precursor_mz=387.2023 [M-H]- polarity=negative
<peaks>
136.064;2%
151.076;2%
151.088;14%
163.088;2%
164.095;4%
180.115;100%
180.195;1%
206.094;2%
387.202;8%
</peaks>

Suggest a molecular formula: C18H27F3N4O2
Key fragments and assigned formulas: 180.115 C9H14N3O-, 164.095 C9H12N2O-, 151.088 C8H11N2O-
Suggested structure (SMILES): CCc1n[nH]c(=O)c(CNC(=O)NC(C2CCCCC2)C(F)(F)F)c1CC
Instrument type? Bruker timsTOF Pro 2
Energy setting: 20/40/60 eV combined
Collision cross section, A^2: 186.2
